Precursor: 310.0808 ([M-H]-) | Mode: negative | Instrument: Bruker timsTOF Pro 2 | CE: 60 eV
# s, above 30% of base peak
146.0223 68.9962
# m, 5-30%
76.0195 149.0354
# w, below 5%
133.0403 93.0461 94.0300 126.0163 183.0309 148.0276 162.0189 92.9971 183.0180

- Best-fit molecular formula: C14H12F3N3O2
- Structure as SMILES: COc1ncc(C)cc1NC(=O)c1ccc(C(F)(F)F)nc1
